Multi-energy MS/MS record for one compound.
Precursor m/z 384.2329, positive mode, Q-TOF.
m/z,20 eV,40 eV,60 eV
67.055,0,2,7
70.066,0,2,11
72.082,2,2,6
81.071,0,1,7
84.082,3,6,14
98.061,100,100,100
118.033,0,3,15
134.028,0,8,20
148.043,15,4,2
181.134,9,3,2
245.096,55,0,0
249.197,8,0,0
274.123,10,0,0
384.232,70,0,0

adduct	[M+H]+
fragments	148.043 C5H10NO2S+; 134.028 C4H8NO2S+; 118.033 C4H8NOS+; 98.061 C5H8NO+; 84.082 C5H10N+; 70.066 C4H8N+
formula	C19H33N3O3S
smiles	O=C(NC1CC1C1CCCCC1)N1CCC(S(=O)(=O)N2CCCC2)CC1
name	N-(2-cyclohexylcyclopropyl)-4-(pyrrolidine-1-sulfonyl)piperidine-1-carboxamide
